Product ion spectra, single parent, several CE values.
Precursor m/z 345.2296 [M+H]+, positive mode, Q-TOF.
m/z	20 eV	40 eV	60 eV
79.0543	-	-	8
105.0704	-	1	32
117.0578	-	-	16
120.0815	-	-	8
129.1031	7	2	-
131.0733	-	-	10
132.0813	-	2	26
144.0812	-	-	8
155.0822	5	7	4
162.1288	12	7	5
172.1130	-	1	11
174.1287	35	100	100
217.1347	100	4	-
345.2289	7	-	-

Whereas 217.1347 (C13H17N2O+) is the most intense fragment under gentle conditions, 174.1287 (C12H16N+) prevails under harsh ones.
1. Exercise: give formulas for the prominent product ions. 217.1347 C13H17N2O+; 174.1287 C12H16N+; 172.1130 C12H14N+; 162.1288 C11H16N+; 132.0813 C9H10N+; 131.0733 C9H9N+; 117.0578 C8H7N+; 105.0704 C8H9+
2. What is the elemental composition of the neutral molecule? C19H28N4O2
3. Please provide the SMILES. Cc1ccc(CNC(=O)NCC(=O)N2CCCC2)c(N2CCCC2)c1
4. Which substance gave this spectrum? 1-{[4-methyl-2-(pyrrolidin-1-yl)phenyl]methyl}-3-[2-oxo-2-(pyrrolidin-1-yl)ethyl]urea
